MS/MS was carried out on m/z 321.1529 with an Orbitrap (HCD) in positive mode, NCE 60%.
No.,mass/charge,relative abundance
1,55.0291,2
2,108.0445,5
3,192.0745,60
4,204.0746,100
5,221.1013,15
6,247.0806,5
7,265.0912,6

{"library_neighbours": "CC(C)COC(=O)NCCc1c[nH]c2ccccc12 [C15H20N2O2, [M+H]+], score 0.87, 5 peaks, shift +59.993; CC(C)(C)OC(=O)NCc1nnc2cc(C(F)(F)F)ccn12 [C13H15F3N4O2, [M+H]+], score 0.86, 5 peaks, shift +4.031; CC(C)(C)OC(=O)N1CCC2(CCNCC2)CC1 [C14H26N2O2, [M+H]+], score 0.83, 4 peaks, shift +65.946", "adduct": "[M+H]+", "candidate_formulas": "C11H16N10O2 (-0.5 ppm), C13H19F3N4O2 (-1.2 ppm), C16H18F2N4O (+2.4 ppm); 17 CHNOPSFCl formulas within 5 ppm", "formula": "C13H19F3N4O2", "precursor_ion": "C13H20F3N4O2+", "smiles": "CC(C)(C)OC(=O)NCc1nnc2n1CC(C(F)(F)F)CC2"}
